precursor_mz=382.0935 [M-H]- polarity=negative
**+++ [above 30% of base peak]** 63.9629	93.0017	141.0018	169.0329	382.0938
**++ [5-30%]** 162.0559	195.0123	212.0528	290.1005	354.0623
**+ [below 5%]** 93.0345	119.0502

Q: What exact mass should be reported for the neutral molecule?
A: 383.1003
Q: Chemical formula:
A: C18H19F2NO4S
Q: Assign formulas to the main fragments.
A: 169.0329 C8H9O2S-; 141.0018 C6H5O2S-; 93.0017 C2H5O2S-
Q: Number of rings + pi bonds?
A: 9
Q: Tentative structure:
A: CCS(=O)(=O)c1ccccc1C(=O)NC(C)c1cccc(OC(F)F)c1
Q: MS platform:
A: Bruker timsTOF Pro 2
Q: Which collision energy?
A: stepped 20/40/60 eV
Q: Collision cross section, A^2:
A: 182.9
